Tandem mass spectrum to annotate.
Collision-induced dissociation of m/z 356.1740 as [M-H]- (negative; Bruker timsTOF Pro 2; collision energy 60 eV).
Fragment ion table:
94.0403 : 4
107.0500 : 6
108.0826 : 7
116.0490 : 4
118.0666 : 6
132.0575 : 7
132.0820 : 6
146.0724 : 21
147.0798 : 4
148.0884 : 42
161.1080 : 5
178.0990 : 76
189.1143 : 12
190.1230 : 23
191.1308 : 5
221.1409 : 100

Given [M-H]-, one obtains M = 356.1740 + 1.0073 = 357.1813 Da.
10 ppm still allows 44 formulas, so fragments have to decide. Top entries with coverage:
C15H24FN5O4 +0.1 ppm, 100%
C16H28N3O4P -1.3 ppm, 100%
C17H28ClN3O3 -1.8 ppm, 100%
C18H23N5O3 +3.3 ppm, 100%
C15H27N5O3S -6.1 ppm, 100%
Fragment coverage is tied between C18H23N5O3 and C15H24FN5O4; the assignment is C18H23N5O3 (+3.3 ppm, RDBE 10).
My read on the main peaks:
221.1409 C11H17N4O-, loss of C7H5NO2
189.1143 C10H13N4-, loss of C8H9NO3
178.0990 C9H12N3O-, loss of C9H10N2O2
148.0884 C8H10N3-, loss of C10H12N2O3
146.0724 C8H8N3-, loss of C10H14N2O3
Conclusion: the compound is COCc1n[nH]c(C2CN(C(=O)c3ncoc3C3CC3)CC2C2CC2)n1, formula C18H23N5O3.
